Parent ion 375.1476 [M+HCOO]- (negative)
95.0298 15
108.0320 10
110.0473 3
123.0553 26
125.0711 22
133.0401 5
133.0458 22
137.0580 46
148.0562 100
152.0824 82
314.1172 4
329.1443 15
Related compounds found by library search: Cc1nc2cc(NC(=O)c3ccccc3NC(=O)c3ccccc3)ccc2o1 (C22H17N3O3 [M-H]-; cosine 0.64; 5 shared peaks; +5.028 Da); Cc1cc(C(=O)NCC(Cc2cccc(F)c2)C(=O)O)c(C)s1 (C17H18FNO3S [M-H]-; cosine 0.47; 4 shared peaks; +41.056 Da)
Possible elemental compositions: C8H21F2N8O2P (+0.2 ppm), C17H19FN4O2 (+0.6 ppm), C12H22F4N4S (-2.2 ppm), C18H28Cl2O (-7.0 ppm), C14H29ClFO3P (-10.0 ppm); 49 CHNOPSFCl formulas within 10 ppm
Molecular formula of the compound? C17H19FN4O2
SMILES: Oc1nn(C)c2c1CCN(C(=O)NC1CCc3cc(F)ccc31)C2
Instrument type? Bruker timsTOF Pro 2
Which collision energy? 40 eV
CCS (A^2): 252.5
